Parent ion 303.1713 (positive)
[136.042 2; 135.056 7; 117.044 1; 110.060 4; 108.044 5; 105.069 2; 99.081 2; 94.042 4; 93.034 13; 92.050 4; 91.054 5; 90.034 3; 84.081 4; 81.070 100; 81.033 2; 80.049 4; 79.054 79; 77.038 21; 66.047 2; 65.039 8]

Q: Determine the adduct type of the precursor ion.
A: [M+H]+
Q: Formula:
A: C17H22N2O3
Q: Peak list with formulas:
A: 81.070 C6H9+; 79.054 C6H7+; 77.038 C6H5+
Q: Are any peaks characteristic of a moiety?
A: 77.038 = phenyl
Q: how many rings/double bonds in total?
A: 8
Q: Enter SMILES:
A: CCCOc1cccc(-c2noc(C3CCC(C)(C)O3)n2)c1
Q: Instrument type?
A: Bruker timsTOF Pro 2
Q: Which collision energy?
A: 60 eV
Q: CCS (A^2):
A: 178.9
